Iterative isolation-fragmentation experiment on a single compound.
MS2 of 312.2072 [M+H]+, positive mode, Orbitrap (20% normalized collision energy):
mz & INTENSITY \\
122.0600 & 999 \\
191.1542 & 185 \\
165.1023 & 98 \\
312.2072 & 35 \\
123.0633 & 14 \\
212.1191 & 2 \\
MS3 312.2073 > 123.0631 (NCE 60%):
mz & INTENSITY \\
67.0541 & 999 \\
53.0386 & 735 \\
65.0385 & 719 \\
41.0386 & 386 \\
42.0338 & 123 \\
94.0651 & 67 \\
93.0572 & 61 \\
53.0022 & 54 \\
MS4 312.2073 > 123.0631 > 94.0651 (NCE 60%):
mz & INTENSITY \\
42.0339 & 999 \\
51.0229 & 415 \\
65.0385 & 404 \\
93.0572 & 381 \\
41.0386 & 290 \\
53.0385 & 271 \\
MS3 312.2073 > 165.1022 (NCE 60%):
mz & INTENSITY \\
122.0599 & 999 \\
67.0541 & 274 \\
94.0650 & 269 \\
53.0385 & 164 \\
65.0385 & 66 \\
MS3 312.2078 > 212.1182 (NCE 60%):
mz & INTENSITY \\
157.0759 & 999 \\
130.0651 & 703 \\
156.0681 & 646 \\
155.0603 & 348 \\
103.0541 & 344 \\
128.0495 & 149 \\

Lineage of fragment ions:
C19H26N3O+ -(C10H13N)-> C9H13N2O+
Give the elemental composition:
C19H25N3O
Elucidated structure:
CCc1ccc(C2CN(C(=O)c3cc(C)[nH]c3C)CCN2)cc1
